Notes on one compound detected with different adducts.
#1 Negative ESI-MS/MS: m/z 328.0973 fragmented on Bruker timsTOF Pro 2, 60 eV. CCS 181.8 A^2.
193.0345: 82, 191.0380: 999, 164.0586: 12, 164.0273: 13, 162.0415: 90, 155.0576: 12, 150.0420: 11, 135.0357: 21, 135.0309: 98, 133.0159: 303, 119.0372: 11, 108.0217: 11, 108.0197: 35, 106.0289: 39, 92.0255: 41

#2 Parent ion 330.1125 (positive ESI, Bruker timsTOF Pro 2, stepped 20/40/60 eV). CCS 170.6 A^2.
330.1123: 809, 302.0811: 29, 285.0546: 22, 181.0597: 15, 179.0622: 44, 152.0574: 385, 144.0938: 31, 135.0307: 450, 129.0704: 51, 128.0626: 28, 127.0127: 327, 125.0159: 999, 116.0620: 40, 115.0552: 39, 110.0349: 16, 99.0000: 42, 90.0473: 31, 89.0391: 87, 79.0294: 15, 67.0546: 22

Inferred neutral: 329.1046 from 328.0973 as [M-H]-; 329.1052 from 330.1125 as [M+H]+
FORMULA	C16H16ClN5O
FRAGMENTS	from the [M+H]+ precursor, 152.0574 C5H6N5O+; 135.0307 C5H3N4O+; 129.0704 C10H9+; 125.0159 C7H6Cl+; 89.0391 C7H5+
SMILES	O=c1nc(NCC2(c3cccc(Cl)c3)CCC2)[nH]c2[nH]ncc12
